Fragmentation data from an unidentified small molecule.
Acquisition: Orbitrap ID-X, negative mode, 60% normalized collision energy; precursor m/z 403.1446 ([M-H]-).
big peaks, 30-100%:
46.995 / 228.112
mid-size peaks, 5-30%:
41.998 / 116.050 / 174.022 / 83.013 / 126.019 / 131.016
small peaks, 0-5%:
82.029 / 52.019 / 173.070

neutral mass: 404.1518
precursor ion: C19H23N4O4S-
fragments: 46.995 CH3S-, 41.998 CNO-
formula: C19H24N4O4S
rdbe: 10
groups: carboxylic acid; amide; urea; thioether; benzene ring; indole; piperazine
smiles: CSCCC(NC(=O)N1CCN(C(=O)c2c[nH]c3ccccc23)CC1)C(=O)O
